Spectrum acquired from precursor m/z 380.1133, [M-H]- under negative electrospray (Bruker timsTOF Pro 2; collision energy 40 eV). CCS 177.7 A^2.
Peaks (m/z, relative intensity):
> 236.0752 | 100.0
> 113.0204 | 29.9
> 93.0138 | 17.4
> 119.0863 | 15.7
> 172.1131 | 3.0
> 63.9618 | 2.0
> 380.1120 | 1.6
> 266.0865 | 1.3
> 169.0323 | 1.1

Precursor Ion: C19H20F2NO3S-
Fragments: 236.0752 C12H14NO2S-, 113.0204 C6H3F2-, 93.0138 C6H2F-
Formula: C19H21F2NO3S
Groups: sulfonamide, benzene ring, aryl fluoride
Smiles: CCc1ccccc1S(=O)(=O)NC1(c2ccc(F)cc2F)CCOCC1
